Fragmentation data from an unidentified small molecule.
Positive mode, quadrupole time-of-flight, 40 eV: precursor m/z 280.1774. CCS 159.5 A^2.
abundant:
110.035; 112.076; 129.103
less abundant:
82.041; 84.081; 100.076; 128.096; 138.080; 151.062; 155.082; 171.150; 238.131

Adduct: [M+H]+
Formula: C13H21N5O2
Smiles: CC1CC(N2CCOCC2)CN1C(=O)Cc1nc[nH]n1
Name: 1-[2-methyl-4-(morpholin-4-yl)pyrrolidin-1-yl]-2-(1H-1,2,4-triazol-3-yl)ethan-1-one
